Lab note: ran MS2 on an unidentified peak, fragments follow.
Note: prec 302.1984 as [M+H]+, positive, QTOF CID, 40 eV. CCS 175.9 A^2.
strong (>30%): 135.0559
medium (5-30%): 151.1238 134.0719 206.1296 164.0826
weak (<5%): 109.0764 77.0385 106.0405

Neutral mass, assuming [M+H]+: 302.1984 - 1.0073 = 301.1911 Da.
Within 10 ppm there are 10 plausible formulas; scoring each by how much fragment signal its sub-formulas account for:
C13H24FN5O2 -0.9 ppm, 18%
C8H25ClFN9 +1.9 ppm, 87%
C16H23N5O +2.9 ppm, 98%
Most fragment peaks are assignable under C16H23N5O, so it is kept (+2.9 ppm, RDBE 8).
Taking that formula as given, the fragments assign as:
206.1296 C11H16N3O+, loss of C5H8N2
164.0826 C8H10N3O+, loss of C8H14N2
151.1238 C9H15N2+, loss of C7H9N3O
135.0559 C7H7N2O+, loss of C9H17N3
134.0719 C7H8N3+, loss of C9H16N2O
109.0764 C6H9N2+, loss of C10H15N3O
The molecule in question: 5-cyclopropyl-N-[3-(3,5-dimethyl-1H-pyrazol-1-yl)-2-methylpropyl]-1H-pyrazole-3-carboxamide (C16H23N5O), SMILES C1CC1c1cc(C(=O)NCC(C)Cn2nc(C)cc2C)n[nH]1.
